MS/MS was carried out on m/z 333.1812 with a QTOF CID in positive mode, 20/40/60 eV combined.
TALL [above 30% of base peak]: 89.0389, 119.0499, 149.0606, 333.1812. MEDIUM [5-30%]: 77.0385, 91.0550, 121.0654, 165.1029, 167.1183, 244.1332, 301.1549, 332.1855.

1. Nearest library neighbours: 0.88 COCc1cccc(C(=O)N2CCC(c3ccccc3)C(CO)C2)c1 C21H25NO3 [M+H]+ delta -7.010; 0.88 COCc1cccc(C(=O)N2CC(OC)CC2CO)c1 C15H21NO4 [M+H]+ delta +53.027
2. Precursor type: [M+H]+
3. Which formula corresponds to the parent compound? C18H24N2O4
4. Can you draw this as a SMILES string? CNC(=O)C12CCOCC1CN(C(=O)c1cccc(COC)c1)C2
